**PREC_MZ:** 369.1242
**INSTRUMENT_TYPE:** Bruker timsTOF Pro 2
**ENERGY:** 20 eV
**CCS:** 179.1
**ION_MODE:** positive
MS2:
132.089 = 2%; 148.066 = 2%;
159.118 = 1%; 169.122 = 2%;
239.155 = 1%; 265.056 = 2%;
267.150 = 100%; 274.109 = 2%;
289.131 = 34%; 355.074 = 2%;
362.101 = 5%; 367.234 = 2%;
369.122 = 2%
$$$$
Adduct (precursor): [M+Na]+
Neutral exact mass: 346.1351
Which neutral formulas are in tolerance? C18H22N2O3S (-0.4 ppm), C15H23ClF4O2 (+7.8 ppm), C13H20ClFN6O2 (+8.5 ppm); 78 CHNOPSFCl formulas within 10 ppm
So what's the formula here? C18H22N2O3S
Connectivity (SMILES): COc1cc(NC2CC(c3ccccc3)C2)ccc1NS(C)(=O)=O
Compound: N-{2-methoxy-4-[(3-phenylcyclobutyl)amino]phenyl}methanesulfonamide
